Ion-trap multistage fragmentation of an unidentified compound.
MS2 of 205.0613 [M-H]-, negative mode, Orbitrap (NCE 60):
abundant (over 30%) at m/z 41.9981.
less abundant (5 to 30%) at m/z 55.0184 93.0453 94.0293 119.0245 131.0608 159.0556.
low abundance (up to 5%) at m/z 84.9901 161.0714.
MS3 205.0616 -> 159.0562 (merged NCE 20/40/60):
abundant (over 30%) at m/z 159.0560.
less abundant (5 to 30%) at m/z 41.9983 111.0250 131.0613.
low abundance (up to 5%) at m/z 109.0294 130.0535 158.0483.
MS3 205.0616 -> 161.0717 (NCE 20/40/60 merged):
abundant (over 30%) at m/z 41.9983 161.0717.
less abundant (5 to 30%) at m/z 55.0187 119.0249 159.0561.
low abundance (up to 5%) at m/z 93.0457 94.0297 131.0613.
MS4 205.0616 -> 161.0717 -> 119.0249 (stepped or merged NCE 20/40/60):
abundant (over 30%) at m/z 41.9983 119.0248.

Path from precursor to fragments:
C10H9N2O3- -(CH2O2)-> C9H7N2O-
C10H9N2O3- -(CO2)-> C9H9N2O- -(C3H6)-> C6H3N2O-
- What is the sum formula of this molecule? C10H10N2O3
- Compound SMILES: CC1(C(=O)O)CC(=O)N=C2C=CC=CN21
